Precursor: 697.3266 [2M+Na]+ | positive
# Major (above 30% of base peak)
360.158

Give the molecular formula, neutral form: C21H23NO3. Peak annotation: 360.158 C21H23NNaO3+. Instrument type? Bruker timsTOF Pro 2. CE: 60 eV. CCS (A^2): 265.4.
